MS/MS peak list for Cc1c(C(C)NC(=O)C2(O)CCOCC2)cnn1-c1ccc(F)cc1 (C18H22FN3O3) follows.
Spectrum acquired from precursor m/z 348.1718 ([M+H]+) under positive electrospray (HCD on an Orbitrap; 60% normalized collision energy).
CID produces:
abundant (> 30 %): 136.0554 203.0976 [C12H12FN2+]
less abundant (5–30 %): 44.0493 [C2H6N+] 161.0632 162.0710 176.0869 177.0821 [C10H10FN2+] 187.0663 [C11H8FN2+] 188.0742 [C11H9FN2+]
low abundance (≤ 5 %): 123.0349 135.0476 148.0554 160.0554 [C10H7FN+] 183.0915 [C12H11N2+] 186.0711 [C12H9FN+] 230.1088 [C13H13FN3+]
